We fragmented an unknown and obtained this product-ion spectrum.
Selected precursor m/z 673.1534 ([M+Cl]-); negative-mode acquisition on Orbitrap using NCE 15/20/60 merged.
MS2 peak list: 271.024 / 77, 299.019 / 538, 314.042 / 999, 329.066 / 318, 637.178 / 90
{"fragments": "637.178 C29H33O16-; 329.066 C17H13O7-; 314.042 C16H10O7-; 299.019 C15H7O7-; 271.024 C14H7O6-", "formula": "C29H34O16", "groups": "phenol, alcohol, methoxy, glycoside, benzene ring", "name": "Ombuoside", "smiles": "COc1cc(O)c2c(=O)c(OC3OC(COC4OC(C)C(O)C(O)C4O)C(O)C(O)C3O)c(-c3ccc(OC)c(O)c3)oc2c1"}
